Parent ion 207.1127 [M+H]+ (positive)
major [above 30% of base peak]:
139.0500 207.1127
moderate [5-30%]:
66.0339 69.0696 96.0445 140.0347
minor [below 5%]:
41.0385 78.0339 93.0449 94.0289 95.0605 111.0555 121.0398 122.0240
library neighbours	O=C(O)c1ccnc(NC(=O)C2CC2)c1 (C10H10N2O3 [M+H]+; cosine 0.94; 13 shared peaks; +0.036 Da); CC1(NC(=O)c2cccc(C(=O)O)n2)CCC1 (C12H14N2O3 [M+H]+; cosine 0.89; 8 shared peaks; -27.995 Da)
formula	C11H14N2O2
precursor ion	C11H15N2O2+
fragments	139.0500 C6H7N2O2+, 96.0445 C5H6NO+, 95.0605 C5H7N2+, 93.0449 C5H5N2+, 69.0696 C5H9+
name	2-(CYCLOPENTYLAMINO)ISONICOTINIC ACID
smiles	O=C(O)c1ccnc(NC2CCCC2)c1
instrument	Orbitrap ID-X
collision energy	merged NCE 20/30/60
